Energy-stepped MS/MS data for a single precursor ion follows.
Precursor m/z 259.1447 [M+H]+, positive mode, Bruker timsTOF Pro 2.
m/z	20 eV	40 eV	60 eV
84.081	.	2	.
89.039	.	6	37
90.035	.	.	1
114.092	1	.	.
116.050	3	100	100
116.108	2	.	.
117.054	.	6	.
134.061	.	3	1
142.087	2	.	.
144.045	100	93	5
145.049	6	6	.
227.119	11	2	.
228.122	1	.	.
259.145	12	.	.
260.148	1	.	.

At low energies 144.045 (C9H6NO+) dominates the spectrum; 116.050 (C8H6N+) does so at high energies.
Propose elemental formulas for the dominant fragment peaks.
227.119 C14H15N2O+; 144.045 C9H6NO+; 116.050 C8H6N+
Formula:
C15H18N2O2
SMILES:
COCC1CCCN1C(=O)c1cccc2cc[nH]c12
Which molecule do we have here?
7-[2-(methoxymethyl)pyrrolidine-1-carbonyl]-1H-indole
